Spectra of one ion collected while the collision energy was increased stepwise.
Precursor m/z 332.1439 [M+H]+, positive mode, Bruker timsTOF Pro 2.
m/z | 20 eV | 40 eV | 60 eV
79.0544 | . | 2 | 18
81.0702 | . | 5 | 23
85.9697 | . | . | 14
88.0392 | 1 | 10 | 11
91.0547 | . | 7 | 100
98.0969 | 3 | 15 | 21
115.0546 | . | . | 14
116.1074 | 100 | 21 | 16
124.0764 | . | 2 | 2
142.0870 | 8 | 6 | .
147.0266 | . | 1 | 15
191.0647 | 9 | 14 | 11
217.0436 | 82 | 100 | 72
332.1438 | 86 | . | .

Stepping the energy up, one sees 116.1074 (C6H14NO+) lose its lead to 91.0547 (C7H7+).
Formula	C17H21N3O2S
Name	N-(5-benzyl-1,3-thiazol-2-yl)-3-(hydroxymethyl)piperidine-1-carboxamide
Smiles	c1nc(NC(=O)N2CCCC(CO)C2)sc1Cc1ccccc1
